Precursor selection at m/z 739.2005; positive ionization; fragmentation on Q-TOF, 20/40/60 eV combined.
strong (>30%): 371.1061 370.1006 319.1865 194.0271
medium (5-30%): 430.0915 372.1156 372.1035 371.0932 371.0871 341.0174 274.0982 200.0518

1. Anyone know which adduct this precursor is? [2M+H]+
2. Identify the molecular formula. C16H17F2N3O3S
3. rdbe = 9
4. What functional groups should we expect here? amide, benzene ring, pyrazole
5. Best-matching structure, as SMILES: Cn1cc(C2CS(=O)CCN2C(=O)c2cccc(OC(F)F)c2)cn1
6. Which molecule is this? 4-[3-(difluoromethoxy)benzoyl]-3-(1-methyl-1H-pyrazol-4-yl)-1lambda4-thiomorpholin-1-one
